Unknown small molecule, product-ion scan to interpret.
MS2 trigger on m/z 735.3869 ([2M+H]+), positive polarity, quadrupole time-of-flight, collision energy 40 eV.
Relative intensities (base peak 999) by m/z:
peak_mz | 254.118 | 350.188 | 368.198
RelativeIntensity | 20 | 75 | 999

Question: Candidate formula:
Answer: C21H25N3O3
Question: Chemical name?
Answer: N-(1-benzyl-2-oxopiperidin-3-yl)-2-hydroxy-6-(propan-2-yl)pyridine-4-carboxamide
Question: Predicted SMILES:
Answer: CC(C)c1cc(C(=O)NC2CCCN(Cc3ccccc3)C2=O)cc(O)n1
